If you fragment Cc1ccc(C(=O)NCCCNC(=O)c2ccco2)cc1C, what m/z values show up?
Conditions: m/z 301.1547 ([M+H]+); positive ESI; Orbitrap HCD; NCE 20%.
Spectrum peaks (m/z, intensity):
dominant [over 30%]: 133.064 | intermediate [5 to 30%]: 301.154 152.070 151.086 190.122
